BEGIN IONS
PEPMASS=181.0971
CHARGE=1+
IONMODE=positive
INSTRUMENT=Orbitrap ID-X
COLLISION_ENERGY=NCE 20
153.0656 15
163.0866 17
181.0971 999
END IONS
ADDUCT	[M+H]+
NEUTRAL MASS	180.0899
FORMULA	C9H12N2O2
SMILES	OC(=O)c1cn2c(n1)CCC(C)C2
